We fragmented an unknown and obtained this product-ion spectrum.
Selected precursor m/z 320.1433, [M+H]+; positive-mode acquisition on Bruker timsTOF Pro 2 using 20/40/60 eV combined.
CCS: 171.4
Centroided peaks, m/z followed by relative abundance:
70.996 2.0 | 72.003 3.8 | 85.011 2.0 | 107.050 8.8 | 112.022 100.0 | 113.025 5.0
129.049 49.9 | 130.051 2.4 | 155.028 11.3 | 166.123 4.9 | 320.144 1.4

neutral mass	319.1354
precursor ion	C16H22N3O2S+
fragments	166.123 C10H16NO+, 155.028 C6H7N2OS+, 129.049 C5H9N2S+, 112.022 C5H6NS+, 107.050 C7H7O+
diagnostic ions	107.050 = hydroxybenzyl
formula	C16H21N3O2S
rdbe	8
groups	phenol; urea; benzene ring; thiazole
smiles	Cc1csc(CNC(=O)NC(C)CCc2ccc(O)cc2)n1
